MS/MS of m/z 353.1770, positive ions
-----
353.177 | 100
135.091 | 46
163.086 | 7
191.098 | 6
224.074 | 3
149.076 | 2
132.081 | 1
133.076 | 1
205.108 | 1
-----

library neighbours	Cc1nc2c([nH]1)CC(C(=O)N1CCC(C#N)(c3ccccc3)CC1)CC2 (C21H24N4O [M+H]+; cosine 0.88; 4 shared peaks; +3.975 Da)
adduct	[M+H]+
candidate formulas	C13H29N4O3PS (-0.2 ppm), C20H21FN4O (-0.6 ppm), C22H25ClN2 (-2.6 ppm), C19H25FO5 (+3.2 ppm); 26 CHNOPSFCl formulas within 5 ppm
formula	C20H21FN4O
fragments	191.098 C11H12FN2+, 163.086 C9H11N2O+, 135.091 C8H11N2+
smiles	Cc1ccc(F)cc1C1(c2noc(C3CCc4cnn(C)c4C3)n2)CC1
name	6-{3-[1-(5-fluoro-2-methylphenyl)cyclopropyl]-1,2,4-oxadiazol-5-yl}-1-methyl-4,5,6,7-tetrahydro-1H-indazole
instrument	Orbitrap ID-X
collision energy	20% (normalized)
